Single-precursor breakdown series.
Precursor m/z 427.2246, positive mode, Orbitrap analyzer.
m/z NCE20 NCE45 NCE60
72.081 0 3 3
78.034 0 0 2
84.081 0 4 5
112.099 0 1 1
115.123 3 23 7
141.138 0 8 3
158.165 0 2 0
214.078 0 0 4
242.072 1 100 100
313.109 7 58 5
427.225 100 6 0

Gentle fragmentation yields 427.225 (C22H28FN6O2+) as the main ion, while stronger fragmentation makes 242.072 (C13H9FN3O+) the main ion.
1. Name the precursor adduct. [M+H]+
2. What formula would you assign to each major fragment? 313.109 C16H14FN4O2+, 242.072 C13H9FN3O+, 115.123 C6H15N2+
3. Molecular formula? C22H27FN6O2
4. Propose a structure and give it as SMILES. CCN1CCN(CCNC(=O)Cn2c(=O)n(-c3ccc(F)cc3)c3ncccc32)CC1
5. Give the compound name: N-[2-(4-ETHYLPIPERAZIN-1-YL)ETHYL]-2-[3-(4-FLUOROPHENYL)-2-OXO-1H,2H,3H-IMIDAZO[4,5-B]PYRIDIN-1-YL]ACETAMIDE
